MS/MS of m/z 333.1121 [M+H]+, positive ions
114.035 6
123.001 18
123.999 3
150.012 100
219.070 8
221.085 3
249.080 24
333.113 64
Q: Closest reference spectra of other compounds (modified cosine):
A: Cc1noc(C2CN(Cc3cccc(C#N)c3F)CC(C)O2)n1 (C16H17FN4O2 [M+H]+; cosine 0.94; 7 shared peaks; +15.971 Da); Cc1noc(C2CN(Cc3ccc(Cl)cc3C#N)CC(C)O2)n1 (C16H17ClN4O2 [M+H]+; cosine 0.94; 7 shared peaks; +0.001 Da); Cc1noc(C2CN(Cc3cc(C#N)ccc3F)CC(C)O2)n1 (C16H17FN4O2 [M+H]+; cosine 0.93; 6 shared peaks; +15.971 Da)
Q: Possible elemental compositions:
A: C16H17ClN4O2 (+2.5 ppm), C16H16F4O3 (+3.8 ppm), C12H15F3N6S (+5.2 ppm), C10H17F4N4O2P (+6.9 ppm); 82 CHNOPSFCl formulas within 10 ppm
Q: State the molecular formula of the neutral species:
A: C16H17ClN4O2
Q: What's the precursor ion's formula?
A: C16H18ClN4O2+
Q: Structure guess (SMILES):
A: Cc1noc(C2CN(Cc3ccc(C#N)cc3Cl)CC(C)O2)n1
Q: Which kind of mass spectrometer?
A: Bruker timsTOF Pro 2
Q: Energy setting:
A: stepped 20/40/60 eV
Q: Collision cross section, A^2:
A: 183.8
